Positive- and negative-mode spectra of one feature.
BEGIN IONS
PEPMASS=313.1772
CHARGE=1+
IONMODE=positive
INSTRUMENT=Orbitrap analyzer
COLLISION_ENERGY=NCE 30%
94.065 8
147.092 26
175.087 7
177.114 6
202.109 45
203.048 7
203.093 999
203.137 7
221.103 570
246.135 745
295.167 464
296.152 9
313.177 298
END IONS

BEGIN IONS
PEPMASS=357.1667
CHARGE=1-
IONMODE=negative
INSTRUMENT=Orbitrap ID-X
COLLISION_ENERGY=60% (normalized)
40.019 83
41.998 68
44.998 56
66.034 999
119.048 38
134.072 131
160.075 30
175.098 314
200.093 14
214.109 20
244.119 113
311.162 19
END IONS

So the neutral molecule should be 312.1699 from 313.1772 as [M+H]+; 312.1685 from 357.1667 as [M+HCOO]-.
Formula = C16H20N6O
Fragments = from the [M+HCOO]- precursor, 244.119 C12H14N5O-; 175.098 C9H11N4-; 66.034 C4H4N-; 41.998 CNO-; 40.019 C2H2N-
Smiles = Cc1nn(C)c(C)c1-c1cc(C(=O)NCCn2cccc2)[nH]n1
